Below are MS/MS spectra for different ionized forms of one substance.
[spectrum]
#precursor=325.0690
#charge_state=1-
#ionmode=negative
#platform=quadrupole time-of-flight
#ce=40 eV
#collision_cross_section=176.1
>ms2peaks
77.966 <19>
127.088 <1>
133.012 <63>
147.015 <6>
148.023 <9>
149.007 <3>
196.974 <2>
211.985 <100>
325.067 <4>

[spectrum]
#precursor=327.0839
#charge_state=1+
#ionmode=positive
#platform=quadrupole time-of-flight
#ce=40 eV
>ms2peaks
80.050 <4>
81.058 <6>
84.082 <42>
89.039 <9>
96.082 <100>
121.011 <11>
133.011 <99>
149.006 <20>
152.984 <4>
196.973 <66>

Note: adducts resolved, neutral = 326.0763 from 325.0690 as [M-H]-, 326.0766 from 327.0839 as [M+H]+.
- Which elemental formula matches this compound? C14H18N2O3S2
- Determine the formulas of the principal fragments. from the [M-H]- precursor, 211.985 C8H6NO2S2-, 133.012 C8H5S-, 77.966 NO2S-
- SMILES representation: CN1CCC(O)(CNS(=O)(=O)c2cc3ccccc3s2)C1
